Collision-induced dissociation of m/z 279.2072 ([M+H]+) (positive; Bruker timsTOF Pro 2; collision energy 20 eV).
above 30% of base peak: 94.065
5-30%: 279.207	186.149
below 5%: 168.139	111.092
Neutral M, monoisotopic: 278.1994. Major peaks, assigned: 186.149 C10H20NO2+, 168.139 C10H18NO+, 94.065 C6H8N+. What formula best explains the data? C16H26N2O2. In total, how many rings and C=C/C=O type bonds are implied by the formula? 5. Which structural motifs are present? amide, alcohol, long alkyl chain. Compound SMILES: O=C(NCCc1ccc[nH]1)C(O)C1CCCCCCC1. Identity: 2-cyclooctyl-2-hydroxy-N-[2-(1H-pyrrol-2-yl)ethyl]acetamide.
